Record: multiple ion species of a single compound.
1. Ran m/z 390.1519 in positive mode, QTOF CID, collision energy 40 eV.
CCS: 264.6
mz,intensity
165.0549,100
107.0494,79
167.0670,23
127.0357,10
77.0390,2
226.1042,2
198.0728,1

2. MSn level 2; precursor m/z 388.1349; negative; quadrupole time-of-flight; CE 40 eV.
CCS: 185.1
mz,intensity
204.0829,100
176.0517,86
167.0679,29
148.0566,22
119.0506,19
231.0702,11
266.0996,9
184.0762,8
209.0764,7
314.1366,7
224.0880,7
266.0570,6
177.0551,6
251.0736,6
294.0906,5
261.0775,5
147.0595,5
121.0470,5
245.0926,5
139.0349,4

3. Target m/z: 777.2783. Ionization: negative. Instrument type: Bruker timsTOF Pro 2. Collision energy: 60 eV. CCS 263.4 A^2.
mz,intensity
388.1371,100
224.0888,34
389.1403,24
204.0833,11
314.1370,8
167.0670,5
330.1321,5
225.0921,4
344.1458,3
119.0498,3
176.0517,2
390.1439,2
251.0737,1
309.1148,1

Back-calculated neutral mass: 389.1446 from 390.1519 as [M+H]+, 389.1422 from 388.1349 as [M-H]-, 389.1428 from 777.2783 as [2M-H]-.
FORMULA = C21H21F2NO4
FRAGMENTS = from the [M-H]- precursor, 184.0762 C12H10NO-, 147.0595 C10H8F-, 139.0349 C8H5F2-, 119.0506 C8H7O-
SMILES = C1CCC1(C(=O)N(C)Cc1ccc(OCC(=O)O)cc1)c1c(F)cccc1F
NAME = 2-[4-({1-[1-(2,6-difluorophenyl)cyclobutyl]-N-methylformamido}methyl)phenoxy]acetic acid
